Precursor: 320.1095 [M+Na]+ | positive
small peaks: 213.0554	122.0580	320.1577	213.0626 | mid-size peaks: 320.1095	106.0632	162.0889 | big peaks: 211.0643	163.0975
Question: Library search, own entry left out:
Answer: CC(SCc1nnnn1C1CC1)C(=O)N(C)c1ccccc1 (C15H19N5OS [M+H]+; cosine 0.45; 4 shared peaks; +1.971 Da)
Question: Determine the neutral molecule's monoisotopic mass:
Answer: 297.1199
Question: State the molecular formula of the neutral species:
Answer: C15H20FNO2S
Question: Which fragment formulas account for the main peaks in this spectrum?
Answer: 211.0643 C8H14NNaO2S+; 162.0889 C8H13NNaO+; 106.0632 C5H9NNa+
Question: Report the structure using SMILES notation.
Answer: CC(C(=O)NC1CCCC1)S(=O)Cc1ccc(F)cc1
Question: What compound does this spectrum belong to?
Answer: N-cyclopentyl-2-[(4-fluorophenyl)methanesulfinyl]propanamide
Question: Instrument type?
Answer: Bruker timsTOF Pro 2
Question: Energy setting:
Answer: stepped 20/40/60 eV
Question: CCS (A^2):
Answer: 180.9
